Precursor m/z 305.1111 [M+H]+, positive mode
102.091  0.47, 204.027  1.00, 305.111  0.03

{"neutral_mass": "304.1035", "formula": "C13H15F3N2O3", "smiles": "O=C(Cn1cccc(C(F)(F)F)c1=O)NCC1CCCO1", "instrument": "Orbitrap ID-X", "collision_energy": "15% (normalized)"}
